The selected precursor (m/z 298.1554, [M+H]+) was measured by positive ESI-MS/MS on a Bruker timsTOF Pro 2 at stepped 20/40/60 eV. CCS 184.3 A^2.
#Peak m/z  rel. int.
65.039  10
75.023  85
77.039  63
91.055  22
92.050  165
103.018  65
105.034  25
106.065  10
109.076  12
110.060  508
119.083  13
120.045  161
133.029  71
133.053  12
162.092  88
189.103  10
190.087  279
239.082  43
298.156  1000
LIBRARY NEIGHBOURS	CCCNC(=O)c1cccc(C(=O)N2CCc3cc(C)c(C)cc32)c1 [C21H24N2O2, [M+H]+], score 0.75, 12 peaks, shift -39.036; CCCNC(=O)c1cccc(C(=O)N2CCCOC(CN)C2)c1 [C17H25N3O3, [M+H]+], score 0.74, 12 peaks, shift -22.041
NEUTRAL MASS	297.1477
FORMULA	C17H19N3O2
FRAGMENTS	190.087 C11H12NO2+; 162.092 C10H12NO+; 120.045 C7H6NO+; 92.050 C6H6N+; 75.023 C6H3+
DIAGNOSTIC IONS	105.034 = benzoyl, 77.039 = phenyl
SMILES	CCCNC(=O)c1cccc(C(=O)Nc2ccnc(C)c2)c1
